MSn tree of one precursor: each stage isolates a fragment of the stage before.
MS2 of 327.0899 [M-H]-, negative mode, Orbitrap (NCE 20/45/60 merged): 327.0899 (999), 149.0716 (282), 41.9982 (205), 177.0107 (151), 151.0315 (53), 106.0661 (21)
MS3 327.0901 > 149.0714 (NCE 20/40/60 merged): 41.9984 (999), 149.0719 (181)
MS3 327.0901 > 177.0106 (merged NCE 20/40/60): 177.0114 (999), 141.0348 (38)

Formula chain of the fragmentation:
C18H16ClN2O2- -(C10H7ClO)-> C8H9N2O-
C18H16ClN2O2- -(C8H10N2O)-> C10H6ClO-
{"formula": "C18H17ClN2O2", "smiles": "Cc1ccc(NC(=O)C2CC2c2ccc(Cl)cc2)cc1C(N)=O"}
